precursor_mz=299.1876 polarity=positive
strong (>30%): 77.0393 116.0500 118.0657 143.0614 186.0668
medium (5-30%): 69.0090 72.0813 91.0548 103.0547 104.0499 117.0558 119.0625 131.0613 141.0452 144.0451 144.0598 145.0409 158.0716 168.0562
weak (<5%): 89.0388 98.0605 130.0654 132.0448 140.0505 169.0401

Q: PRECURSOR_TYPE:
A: [M+H]+
Q: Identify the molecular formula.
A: C17H22N4O
Q: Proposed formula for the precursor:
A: C17H23N4O+
Q: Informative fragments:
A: 77.0393 = phenyl
Q: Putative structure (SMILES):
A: CC(C)n1nc(-c2ccccc2)cc1NC(=O)N1CCCC1
Q: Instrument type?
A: Bruker timsTOF Pro 2
Q: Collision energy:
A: 60 eV
Q: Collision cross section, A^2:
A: 177.7
